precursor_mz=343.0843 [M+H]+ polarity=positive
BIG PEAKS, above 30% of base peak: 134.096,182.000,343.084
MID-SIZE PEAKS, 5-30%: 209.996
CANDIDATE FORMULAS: C18H15ClN2O3 (-0.3 ppm), C9H19N4O6PS (+2.1 ppm), C11H15ClN8OS (-2.3 ppm), C15H16ClFN2O4 (-3.6 ppm), C11H12ClFN8O2 (+4.2 ppm); 50 CHNOPSFCl formulas within 5 ppm
FORMULA: C18H15ClN2O3
FRAGMENTS: 209.996 C9H5ClNO3+; 182.000 C8H5ClNO2+; 134.096 C9H12N+
SMILES: O=C(Cn1c(=O)oc2ccc(Cl)cc21)N1CCc2ccccc2C1
INSTRUMENT: Orbitrap ID-X
COLLISION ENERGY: NCE 20
